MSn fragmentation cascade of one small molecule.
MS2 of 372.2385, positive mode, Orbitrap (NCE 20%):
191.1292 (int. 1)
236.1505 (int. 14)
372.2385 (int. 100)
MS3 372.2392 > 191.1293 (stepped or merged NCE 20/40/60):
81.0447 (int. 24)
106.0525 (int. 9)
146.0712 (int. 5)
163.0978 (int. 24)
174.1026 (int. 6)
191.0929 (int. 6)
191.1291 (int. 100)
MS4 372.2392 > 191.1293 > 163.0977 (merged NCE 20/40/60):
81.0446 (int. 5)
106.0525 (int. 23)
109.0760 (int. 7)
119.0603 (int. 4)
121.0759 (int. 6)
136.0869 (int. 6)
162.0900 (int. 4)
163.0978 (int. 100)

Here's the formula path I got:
C20H30N5O2+ -(C10H15NO2)-> C10H15N4+ -(C2H4)-> C8H11N4+
1. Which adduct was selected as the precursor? [M+H]+
2. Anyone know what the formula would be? C20H29N5O2
3. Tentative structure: C1=CCC2(CCOCC2)N(C(=O)c2nc(C)c(C)c(N3CCC(N)C3)n2)C1
